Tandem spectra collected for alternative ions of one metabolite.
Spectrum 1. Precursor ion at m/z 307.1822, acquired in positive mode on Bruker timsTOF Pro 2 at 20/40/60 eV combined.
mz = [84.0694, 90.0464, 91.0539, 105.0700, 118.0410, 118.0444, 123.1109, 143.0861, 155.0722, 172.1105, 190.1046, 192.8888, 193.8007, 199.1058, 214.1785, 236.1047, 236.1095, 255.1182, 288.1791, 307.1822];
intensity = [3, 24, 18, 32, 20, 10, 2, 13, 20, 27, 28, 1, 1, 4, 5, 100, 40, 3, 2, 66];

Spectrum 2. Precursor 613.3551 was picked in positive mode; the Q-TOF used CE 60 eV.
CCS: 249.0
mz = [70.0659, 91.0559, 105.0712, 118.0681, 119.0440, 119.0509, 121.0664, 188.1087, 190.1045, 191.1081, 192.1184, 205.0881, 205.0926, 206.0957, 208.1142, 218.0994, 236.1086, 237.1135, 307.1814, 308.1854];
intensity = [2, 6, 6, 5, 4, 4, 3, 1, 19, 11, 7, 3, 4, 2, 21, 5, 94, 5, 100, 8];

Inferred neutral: 306.1749 from 307.1822 as [M+H]+, 306.1739 from 613.3551 as [2M+H]+
formula: C17H23FN2O2
fragments: from the [2M+H]+ precursor, 307.1814 C17H24FN2O2+; 236.1086 C13H15FNO2+; 192.1184 C12H15FN+; 105.0712 C5H10FO+; 91.0559 C4H8FO+
smiles: O=C(c1ccc(CN2CCCC2)cc1)N1CC(F)CC1CO
